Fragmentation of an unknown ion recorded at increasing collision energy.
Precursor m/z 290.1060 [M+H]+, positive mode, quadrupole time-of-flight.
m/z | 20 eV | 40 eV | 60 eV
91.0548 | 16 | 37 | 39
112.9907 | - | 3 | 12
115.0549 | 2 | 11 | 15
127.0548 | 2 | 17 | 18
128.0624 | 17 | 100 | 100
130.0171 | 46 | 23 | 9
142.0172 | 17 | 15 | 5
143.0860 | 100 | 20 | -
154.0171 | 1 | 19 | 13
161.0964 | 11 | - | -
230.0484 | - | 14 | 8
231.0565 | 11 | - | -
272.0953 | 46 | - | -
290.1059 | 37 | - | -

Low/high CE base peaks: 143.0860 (C11H11+) / 128.0624 (C10H8+).
Assigned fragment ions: 272.0953 C15H15ClN3+; 230.0484 C12H9ClN3+; 161.0964 C11H13O+; 154.0171 C6H5ClN3+; 143.0860 C11H11+; 142.0172 C5H5ClN3+; 130.0171 C4H5ClN3+; 128.0624 C10H8+
What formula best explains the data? C15H16ClN3O
Inferred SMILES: OC1CC(CNc2ncc(Cl)cn2)(c2ccccc2)C1
